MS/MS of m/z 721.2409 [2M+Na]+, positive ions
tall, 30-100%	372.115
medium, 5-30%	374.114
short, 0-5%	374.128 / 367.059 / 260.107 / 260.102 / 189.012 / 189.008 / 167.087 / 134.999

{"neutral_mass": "349.1249", "formula": "C20H19N3OS", "smiles": "CC(Sc1ncccn1)C(=O)NC(c1ccccc1)c1ccccc1", "instrument": "Bruker timsTOF Pro 2", "collision_energy": "60 eV", "ccs": "266.2"}
